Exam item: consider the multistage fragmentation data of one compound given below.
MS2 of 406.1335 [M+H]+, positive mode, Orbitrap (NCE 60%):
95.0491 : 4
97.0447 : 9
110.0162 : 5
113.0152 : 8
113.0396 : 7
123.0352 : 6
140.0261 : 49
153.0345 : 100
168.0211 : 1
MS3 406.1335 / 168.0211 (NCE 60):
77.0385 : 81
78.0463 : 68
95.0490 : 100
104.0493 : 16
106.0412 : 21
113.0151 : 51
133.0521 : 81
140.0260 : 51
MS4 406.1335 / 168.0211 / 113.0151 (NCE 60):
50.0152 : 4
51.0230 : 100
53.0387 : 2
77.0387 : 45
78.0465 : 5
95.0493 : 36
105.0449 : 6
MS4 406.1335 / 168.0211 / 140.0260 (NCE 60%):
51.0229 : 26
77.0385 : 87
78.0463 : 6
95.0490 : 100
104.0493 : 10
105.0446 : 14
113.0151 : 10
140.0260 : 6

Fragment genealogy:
C20H22ClFN3O3+, minus C12H15FN2O2 gives C8H7ClNO+, minus C2HNO gives C6H6Cl+
C20H22ClFN3O3+, minus C12H15FN2O2 gives C8H7ClNO+, minus CO gives C7H7ClN+
{"formula": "C20H21ClFN3O3", "smiles": "c1cc(Cl)ccc1C(C(N)=O)N1CCN(C(=O)c2cc(F)ccc2OC)CC1"}
